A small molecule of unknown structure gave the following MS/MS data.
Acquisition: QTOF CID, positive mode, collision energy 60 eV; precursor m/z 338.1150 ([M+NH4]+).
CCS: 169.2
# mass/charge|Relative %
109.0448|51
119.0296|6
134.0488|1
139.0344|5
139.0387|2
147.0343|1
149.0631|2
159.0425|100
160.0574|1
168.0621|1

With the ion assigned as [M+NH4]+, the free molecule has mass 338.1150 - 18.0338 = 320.0812.
formula_candidates=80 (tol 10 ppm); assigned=C13H15F3N2O2S; error=+1.7 ppm; rdbe=6
Observed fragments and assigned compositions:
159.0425 C8H6F3+, loss of C5H13N3O2S
119.0296 C8H4F+, loss of C5H15F2N3O2S
109.0448 C7H6F+, loss of C6H13F2N3O2S
Putative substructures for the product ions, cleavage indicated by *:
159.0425 *Cc1ccccc1C(F)(F)F
Assigned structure CCN(CCC#N)S(=O)(=O)Cc1ccccc1C(F)(F)F; molecular formula C13H15F3N2O2S.
